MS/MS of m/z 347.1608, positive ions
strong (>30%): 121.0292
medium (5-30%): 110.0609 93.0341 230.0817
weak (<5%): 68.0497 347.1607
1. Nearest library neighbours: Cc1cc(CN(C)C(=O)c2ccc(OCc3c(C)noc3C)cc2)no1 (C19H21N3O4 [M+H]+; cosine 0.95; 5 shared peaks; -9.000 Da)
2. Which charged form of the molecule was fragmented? [M+H]+
3. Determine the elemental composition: C18H22N2O5
4. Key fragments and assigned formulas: 230.0817 C13H12NO3+, 121.0292 C7H5O2+, 110.0609 C6H8NO+, 93.0341 C6H5O+, 68.0497 C4H6N+
5. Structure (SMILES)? COC(=O)CCN(C)C(=O)c1ccc(OCc2c(C)noc2C)cc1
6. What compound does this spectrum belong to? methyl 3-(1-{4-[(3,5-dimethyl-1,2-oxazol-4-yl)methoxy]phenyl}-N-methylformamido)propanoate
7. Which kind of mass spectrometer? Bruker timsTOF Pro 2
8. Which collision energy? stepped 20/40/60 eV
9. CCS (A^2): 190.0
